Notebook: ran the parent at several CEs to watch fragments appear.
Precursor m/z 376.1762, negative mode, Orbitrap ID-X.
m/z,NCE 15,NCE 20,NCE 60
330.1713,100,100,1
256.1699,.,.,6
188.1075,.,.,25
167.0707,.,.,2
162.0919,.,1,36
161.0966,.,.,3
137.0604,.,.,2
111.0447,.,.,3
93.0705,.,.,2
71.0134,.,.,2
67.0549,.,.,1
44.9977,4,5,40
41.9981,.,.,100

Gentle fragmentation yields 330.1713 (C19H24NO4-) as the main ion, while stronger fragmentation makes 41.9981 (CNO-) the main ion.
{"adduct": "[M+HCOO]-", "fragments": "330.1713 C19H24NO4-; 188.1075 C12H14NO-; 162.0919 C10H12NO-; 44.9977 CHO2-; 41.9981 CNO-", "formula": "C19H25NO4", "smiles": "c1(C(=O)NC2CCOC3(C2)CC(C(=O)O)C3)ccccc1C(C)C"}
